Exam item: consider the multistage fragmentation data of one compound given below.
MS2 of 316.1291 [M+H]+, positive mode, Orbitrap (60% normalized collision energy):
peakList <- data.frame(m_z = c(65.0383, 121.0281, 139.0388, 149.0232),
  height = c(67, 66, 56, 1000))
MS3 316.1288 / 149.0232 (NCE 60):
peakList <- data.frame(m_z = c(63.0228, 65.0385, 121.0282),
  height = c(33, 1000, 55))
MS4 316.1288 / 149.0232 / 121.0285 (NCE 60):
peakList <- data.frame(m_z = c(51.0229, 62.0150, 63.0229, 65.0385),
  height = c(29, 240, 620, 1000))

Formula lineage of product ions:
C16H18N3O4+, minus C8H13N3O gives C8H5O3+, minus CO gives C7H5O2+
Based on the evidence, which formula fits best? C16H17N3O4
Give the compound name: 3-[1-(2H-1,3-BENZODIOXOLE-5-CARBONYL)PIPERIDIN-4-YL]-1,2-OXAZOL-5-AMINE
Resolved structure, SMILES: Nc1cc(C2CCN(C(=O)c3ccc4c(c3)OCO4)CC2)no1
